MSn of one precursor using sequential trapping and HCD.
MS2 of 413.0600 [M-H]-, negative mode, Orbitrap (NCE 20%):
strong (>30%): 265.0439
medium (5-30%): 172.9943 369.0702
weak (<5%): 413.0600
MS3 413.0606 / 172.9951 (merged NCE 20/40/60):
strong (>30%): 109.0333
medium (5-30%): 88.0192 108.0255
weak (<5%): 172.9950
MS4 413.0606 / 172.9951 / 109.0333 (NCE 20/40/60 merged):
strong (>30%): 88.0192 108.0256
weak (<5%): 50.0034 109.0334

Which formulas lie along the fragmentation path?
C20H14FN2O5S-, minus C14H10NO3 gives C6H4FNO2S-, minus O2S gives C6H4FN-
{"formula": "C20H15FN2O5S", "smiles": "O=C(O)c1ccccc1C(=O)Nc1ccc(S(=O)(=O)Nc2ccc(F)cc2)cc1", "name": "2-({4-[(4-fluoroanilino)sulfonyl]anilino}carbonyl)benzoic acid"}
